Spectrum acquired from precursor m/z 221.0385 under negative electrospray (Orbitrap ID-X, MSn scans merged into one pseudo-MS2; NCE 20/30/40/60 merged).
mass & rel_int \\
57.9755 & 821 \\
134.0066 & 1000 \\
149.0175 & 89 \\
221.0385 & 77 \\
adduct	[M-H]-
neutral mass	222.0463
candidate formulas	C8H12FO4P (+0.2 ppm), C10H10N2O2S (-2.4 ppm), C8H4F2N6 (-3.5 ppm), C5H10F4N2OS (+3.5 ppm), C12H11ClO2 (+4.6 ppm); 9 CHNOPSFCl formulas within 5 ppm
formula	C10H10N2O2S
fragments	149.0175 C7H5N2S-
smiles	c1(-c2csc(C)n2)cc(C(=O)O)n(C)c1
name	1-methyl-4-(2-methyl-1,3-thiazol-4-yl)-1H-pyrrole-2-carboxylic acid
